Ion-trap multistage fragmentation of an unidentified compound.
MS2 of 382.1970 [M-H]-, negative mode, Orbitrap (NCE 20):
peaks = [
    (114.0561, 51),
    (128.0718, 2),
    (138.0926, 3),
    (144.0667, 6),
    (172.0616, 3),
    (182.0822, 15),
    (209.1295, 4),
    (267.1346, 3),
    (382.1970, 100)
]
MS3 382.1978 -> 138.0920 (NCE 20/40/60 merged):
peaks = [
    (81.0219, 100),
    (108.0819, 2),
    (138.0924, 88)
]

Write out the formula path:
C18H28N3O6- -(C10H16N2O5)-> C8H12NO-
{"formula": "C18H29N3O6", "smiles": "CC(CC)C(NC(=O)C1OC1C(=O)NCCC)C(=O)N1CCCC1C(=O)O"}
